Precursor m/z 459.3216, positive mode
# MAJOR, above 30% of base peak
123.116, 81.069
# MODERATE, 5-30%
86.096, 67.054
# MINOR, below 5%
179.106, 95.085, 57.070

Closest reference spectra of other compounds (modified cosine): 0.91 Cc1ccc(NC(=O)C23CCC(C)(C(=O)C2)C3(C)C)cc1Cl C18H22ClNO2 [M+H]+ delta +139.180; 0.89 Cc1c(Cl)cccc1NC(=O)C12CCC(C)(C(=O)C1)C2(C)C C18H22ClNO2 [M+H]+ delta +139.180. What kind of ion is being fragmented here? [M+H]+. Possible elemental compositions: C27H42N2O4 (-0.3 ppm), C17H44Cl2N10 (+3.4 ppm), C17H43FN8O3S (-4.3 ppm), C26H47ClO4 (-4.3 ppm); 27 CHNOPSFCl formulas within 5 ppm. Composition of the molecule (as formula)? C27H42N2O4. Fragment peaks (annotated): 123.116 C9H15+, 95.085 C7H11+, 86.096 C5H12N+, 81.069 C6H9+, 67.054 C5H7+. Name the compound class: Monoterpenoids. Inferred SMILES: C1(C)(C)C2(C)CCC1(C(=O)NCCCCCNC(=O)C13CCC(C)(C(=O)C1)C3(C)C)CC2=O. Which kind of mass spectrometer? Orbitrap ID-X. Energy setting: NCE 60%.
